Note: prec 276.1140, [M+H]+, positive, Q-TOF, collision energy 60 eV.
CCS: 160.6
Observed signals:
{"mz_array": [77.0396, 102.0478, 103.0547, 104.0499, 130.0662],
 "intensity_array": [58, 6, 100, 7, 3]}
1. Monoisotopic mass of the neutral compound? 275.1059
2. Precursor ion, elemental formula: C17H14N3O+
3. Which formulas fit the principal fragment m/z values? 104.0499 C7H6N+, 77.0396 C6H5+
4. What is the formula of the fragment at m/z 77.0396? C6H5+
5. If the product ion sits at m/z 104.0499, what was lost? C10H8N2O
6. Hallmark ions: 77.0396 = phenyl
7. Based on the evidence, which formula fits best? C17H13N3O
8. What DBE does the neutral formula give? 13
9. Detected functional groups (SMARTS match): aniline nitrogen; nitrile; benzene ring
10. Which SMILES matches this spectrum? c1ccc(C#N)c(NCc2coc(-c3ccccc3)n2)c1
